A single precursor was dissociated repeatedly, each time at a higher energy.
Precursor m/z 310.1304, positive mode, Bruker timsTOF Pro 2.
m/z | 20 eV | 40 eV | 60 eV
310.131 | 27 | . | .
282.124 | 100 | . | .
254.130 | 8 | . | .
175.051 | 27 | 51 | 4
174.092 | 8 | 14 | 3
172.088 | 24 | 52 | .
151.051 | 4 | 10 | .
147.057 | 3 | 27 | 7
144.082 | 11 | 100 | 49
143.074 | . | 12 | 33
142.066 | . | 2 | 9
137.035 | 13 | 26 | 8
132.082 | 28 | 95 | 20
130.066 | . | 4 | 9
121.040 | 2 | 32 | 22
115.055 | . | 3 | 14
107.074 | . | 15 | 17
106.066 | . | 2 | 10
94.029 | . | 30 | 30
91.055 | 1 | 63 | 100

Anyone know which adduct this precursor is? [M+H]+. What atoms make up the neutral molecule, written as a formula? C16H15N5O2. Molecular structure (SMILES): Cc1cccc(-n2nnc(C(=O)Nc3ncccc3O)c2C)c1.
